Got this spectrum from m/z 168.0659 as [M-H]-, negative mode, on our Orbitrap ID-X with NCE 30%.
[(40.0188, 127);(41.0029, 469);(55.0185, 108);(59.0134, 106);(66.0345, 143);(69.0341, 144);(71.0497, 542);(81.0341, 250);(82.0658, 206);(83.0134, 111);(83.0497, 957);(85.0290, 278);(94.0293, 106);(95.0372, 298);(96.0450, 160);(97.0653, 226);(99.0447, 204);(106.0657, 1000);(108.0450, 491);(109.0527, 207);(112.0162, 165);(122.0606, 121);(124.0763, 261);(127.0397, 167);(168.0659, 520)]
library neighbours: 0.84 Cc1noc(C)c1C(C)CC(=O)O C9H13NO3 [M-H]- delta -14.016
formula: C8H11NO3
fragments: 124.0763 C7H10NO-, 109.0527 C6H7NO-, 108.0450 C6H6NO-, 106.0657 C7H8N-, 95.0372 C5H5NO-, 82.0658 C5H8N-, 81.0341 C5H5O-, 41.0029 C2HO-
rdbe: 4
groups: carboxylic acid
smiles: Cc1noc(C)c1CCC(=O)O
